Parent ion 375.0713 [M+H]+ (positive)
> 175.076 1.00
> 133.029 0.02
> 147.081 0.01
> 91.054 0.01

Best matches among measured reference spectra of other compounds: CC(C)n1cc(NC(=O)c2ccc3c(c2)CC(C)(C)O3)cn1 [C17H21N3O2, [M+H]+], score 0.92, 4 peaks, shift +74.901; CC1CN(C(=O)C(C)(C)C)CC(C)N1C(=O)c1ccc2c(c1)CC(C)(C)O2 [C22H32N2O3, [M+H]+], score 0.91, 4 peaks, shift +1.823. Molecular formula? C18H19BrN2O2. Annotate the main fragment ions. 175.076 C11H11O2+. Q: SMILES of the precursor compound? CC(NC(=O)c1ccc2c(c1)C(C)(C)CO2)c1ccc(Br)cn1. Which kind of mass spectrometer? Bruker timsTOF Pro 2. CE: 40 eV. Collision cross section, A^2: 186.6.
